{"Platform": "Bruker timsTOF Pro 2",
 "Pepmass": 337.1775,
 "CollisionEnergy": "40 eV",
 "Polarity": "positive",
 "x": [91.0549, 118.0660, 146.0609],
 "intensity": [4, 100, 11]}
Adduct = [M+H]+
Neutral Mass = 336.1699
Candidate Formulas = C18H20N6O (+1.1 ppm), C11H25N6O4P (+8.1 ppm), C17H27F3OS (-9.7 ppm); 41 CHNOPSFCl formulas within 10 ppm
Formula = C18H20N6O
Precursor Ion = C18H21N6O+
Groups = amide; aniline nitrogen; benzene ring
Smiles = CN(C)C(=O)Cc1ccccc1NCc1nnnn1-c1ccccc1
